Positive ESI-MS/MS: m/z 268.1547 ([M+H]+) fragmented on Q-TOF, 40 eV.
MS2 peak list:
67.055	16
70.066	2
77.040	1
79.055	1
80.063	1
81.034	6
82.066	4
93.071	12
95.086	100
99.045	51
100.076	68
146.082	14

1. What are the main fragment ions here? 146.082 C6H12NO3+; 100.076 C5H10NO+; 99.045 C5H7O2+; 95.086 C7H11+; 93.071 C7H9+; 82.066 C5H8N+; 81.034 C5H5O+; 67.055 C5H7+
2. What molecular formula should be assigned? C14H21NO4
3. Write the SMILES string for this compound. O=C(O)C1(NC(=O)CC2=CCCCC2)CCOCC1
4. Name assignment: 4-[2-(cyclohex-1-en-1-yl)acetamido]oxane-4-carboxylic acid
